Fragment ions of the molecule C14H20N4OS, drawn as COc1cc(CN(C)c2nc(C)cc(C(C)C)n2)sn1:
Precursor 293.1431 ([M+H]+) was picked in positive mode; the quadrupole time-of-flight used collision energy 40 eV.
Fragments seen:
70.996:2 85.012:13 98.007:5[C4H4NS+] 112.994:14 128.017:100[C5H6NOS+] 137.097:15 149.096:3 150.104:19[C8H12N3+] 164.119:19[C9H14N3+] 178.135:7[C10H16N3+]
CCS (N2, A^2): 169.6
